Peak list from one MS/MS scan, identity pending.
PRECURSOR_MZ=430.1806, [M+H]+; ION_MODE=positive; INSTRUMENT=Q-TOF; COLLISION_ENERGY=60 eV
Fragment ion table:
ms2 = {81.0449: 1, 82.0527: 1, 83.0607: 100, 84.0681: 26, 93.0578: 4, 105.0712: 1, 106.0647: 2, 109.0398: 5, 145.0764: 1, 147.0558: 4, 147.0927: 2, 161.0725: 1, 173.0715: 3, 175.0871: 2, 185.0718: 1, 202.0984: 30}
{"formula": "C22H27N3O4S", "smiles": "COc1cc(C)c(C(C)C)cc1S(=O)(=O)Nc1c(C)n(C)n(-c2ccccc2)c1=O"}
